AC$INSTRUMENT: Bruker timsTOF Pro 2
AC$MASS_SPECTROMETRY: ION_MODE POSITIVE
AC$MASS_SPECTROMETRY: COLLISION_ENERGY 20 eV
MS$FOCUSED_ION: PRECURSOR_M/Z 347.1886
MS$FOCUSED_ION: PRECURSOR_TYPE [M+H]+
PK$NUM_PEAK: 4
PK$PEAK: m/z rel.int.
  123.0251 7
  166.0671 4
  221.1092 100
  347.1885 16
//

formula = C18H23FN4O2
precursor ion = C18H24FN4O2+
fragments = 221.1092 C12H14FN2O+, 166.0671 C9H9FNO+, 123.0251 C7H4FO+
smiles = CC(C)(C)c1nc(CN2CCN(C(=O)c3ccc(F)cc3)CC2)no1
name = 1-[(5-tert-butyl-1,2,4-oxadiazol-3-yl)methyl]-4-(4-fluorobenzoyl)piperazine
